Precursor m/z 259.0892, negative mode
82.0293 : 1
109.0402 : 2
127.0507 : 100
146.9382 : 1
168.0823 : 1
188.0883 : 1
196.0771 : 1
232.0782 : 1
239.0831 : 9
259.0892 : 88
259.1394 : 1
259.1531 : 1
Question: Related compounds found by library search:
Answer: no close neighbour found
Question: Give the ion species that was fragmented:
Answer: [M-H]-
Question: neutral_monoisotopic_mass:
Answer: 260.0972
Question: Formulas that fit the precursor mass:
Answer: C6H15ClF2N6O (+0.3 ppm), C15H17O2P (-0.5 ppm), C14H13FN2O2 (+1.4 ppm), C8H19Cl2FN4 (-2.3 ppm), C11H14F2N2O3 (-3.0 ppm); 12 CHNOPSFCl formulas within 5 ppm
Question: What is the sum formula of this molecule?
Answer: C11H14F2N2O3
Question: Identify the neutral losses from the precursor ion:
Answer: FH (hydrogen fluoride) to 239.0831
Question: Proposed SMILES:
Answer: O=C1CCC(NC(=O)C2CCC(F)(F)C2)C(=O)N1
Question: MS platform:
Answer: Orbitrap ID-X
Question: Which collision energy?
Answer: NCE 20%
